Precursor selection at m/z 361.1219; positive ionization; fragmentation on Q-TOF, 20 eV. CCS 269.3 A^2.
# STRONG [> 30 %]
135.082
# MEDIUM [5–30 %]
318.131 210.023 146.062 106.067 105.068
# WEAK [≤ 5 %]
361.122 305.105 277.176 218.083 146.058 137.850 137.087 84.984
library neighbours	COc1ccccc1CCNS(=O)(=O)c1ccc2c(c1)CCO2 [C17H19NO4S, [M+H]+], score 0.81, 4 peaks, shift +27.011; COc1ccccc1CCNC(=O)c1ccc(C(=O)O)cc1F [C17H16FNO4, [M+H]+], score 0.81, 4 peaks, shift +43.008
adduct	[M+H]+
neutral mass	360.1144
candidate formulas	C18H20N2O4S (+0.7 ppm), C10H17ClN10O3 (-7.6 ppm), C14H21F4O4P (+9.1 ppm); 105 CHNOPSFCl formulas within 10 ppm
formula	C18H20N2O4S
fragments	210.023 C9H8NO3S+; 135.082 C9H11O+; 106.067 C7H8N+; 105.068 C8H9+
rdbe	10
groups	lactam, methoxy, sulfonamide, benzene ring
smiles	COc1ccc(CCNS(=O)(=O)c2ccc3c(c2)CCC(=O)N3)cc1
